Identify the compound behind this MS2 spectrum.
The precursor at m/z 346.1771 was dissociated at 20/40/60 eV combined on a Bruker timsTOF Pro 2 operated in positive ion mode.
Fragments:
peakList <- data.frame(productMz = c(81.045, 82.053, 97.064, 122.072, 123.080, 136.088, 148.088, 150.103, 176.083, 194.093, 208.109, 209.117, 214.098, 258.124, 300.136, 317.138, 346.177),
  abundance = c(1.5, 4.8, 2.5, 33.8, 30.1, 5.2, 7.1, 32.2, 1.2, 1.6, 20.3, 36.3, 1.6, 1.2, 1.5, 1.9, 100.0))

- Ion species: [M+H]+
- Candidate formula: C18H23N3O4
- Compound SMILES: CCOc1ccccc1OCc1nnc2n1CCC(C(=O)OC)CC2
- Identified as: methyl 3-[(2-ethoxyphenoxy)methyl]-5H,6H,7H,8H,9H-[1,2,4]triazolo[4,3-a]azepine-7-carboxylate
